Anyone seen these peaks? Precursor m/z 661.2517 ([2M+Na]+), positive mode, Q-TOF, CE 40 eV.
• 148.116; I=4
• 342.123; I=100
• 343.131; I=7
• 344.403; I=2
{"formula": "C19H17N3O2"}
